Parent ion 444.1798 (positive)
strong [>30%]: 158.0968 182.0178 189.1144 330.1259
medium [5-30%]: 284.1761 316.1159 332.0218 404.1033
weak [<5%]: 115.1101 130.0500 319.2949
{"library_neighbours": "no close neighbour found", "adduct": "[M+K]+", "neutral_mass": "405.2165", "formula": "C23H27N5O2", "smiles": "Cc1cc(CNc2ccc(C(=O)N3CC(C)OC(C)C3)cc2)ccc1-n1cncn1", "name": "4-(2,6-dimethylmorpholine-4-carbonyl)-N-{[3-methyl-4-(1H-1,2,4-triazol-1-yl)phenyl]methyl}aniline", "instrument": "Bruker timsTOF Pro 2", "collision_energy": "20/40/60 eV combined", "ccs": "207.8"}
